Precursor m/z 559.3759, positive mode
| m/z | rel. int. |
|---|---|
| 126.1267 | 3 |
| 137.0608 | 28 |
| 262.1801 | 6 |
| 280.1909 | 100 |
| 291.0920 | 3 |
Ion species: [2M+H]+. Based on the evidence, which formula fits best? C16H25NO3. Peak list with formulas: 280.1909 C16H26NO3+, 262.1801 C16H24NO2+, 137.0608 C8H9O2+, 126.1267 C8H16N+. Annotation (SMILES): CCCc1occc1C(=O)N1CCC(O)CC(C)(C)C1. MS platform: Bruker timsTOF Pro 2. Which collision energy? stepped 20/40/60 eV. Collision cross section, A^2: 235.5.
